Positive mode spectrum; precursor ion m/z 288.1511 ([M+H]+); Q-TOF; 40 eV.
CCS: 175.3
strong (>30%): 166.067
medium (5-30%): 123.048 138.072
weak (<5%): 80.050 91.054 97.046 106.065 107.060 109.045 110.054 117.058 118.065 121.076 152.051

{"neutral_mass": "287.1434", "precursor_ion": "C16H19FN3O+", "fragments": "166.067 C9H9FNO+; 138.072 C8H9FN+; 123.048 C7H6FN+", "diagnostic_ions": "109.045 = fluorobenzyl", "formula": "C16H18FN3O", "rdbe": "9", "groups": "amide, aniline nitrogen, benzene ring, pyridine, aryl fluoride", "smiles": "CC(NC(=O)c1ccc(N(C)C)c(F)c1)c1ccncc1", "name": "4-(dimethylamino)-3-fluoro-N-[1-(pyridin-4-yl)ethyl]benzamide"}
